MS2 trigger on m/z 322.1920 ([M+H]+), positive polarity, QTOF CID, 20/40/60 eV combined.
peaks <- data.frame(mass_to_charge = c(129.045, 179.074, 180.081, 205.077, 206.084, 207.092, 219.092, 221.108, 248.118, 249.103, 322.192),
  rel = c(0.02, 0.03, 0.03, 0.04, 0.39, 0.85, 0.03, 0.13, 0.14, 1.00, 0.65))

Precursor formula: C20H24N3O+. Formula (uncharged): C20H23N3O. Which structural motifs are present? amide, benzene ring, imidazole. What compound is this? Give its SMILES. c12ccccc1nc(CCC(=O)NC(C)CC)n2-c1ccccc1. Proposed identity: N-(butan-2-yl)-3-(1-phenyl-1H-1,3-benzodiazol-2-yl)propanamide.
